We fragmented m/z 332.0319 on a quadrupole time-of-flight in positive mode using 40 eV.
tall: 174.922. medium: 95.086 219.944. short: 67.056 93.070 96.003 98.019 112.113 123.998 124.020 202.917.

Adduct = [M+H]+
Neutral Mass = 331.0242
Precursor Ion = C13H19BrNO2S+
Formula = C13H18BrNO2S
Smiles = N(C(=O)Cc1cscc1Br)C1CCC(CO)CC1
